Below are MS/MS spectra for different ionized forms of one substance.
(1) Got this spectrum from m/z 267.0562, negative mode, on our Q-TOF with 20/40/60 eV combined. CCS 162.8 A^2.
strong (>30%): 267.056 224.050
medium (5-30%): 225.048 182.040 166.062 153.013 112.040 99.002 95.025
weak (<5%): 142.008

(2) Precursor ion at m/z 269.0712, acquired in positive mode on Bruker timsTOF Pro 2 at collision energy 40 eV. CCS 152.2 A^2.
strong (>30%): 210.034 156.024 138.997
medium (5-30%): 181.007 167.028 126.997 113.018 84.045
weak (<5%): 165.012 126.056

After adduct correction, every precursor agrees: 268.0635 from 267.0562 as [M-H]-; 268.0639 from 269.0712 as [M+H]+.
FORMULA	C10H12N4O3S
FRAGMENTS	from the [M-H]- precursor, 224.050 C9H10N3O2S-; 153.013 C6H5N2OS-; 112.040 C5H6NO2-; 99.002 C3H3N2S-; 95.025 C4H3N2O-
SMILES	C(N)(=O)c1csc(NC(=O)C2CN(C(C)=O)C2)n1
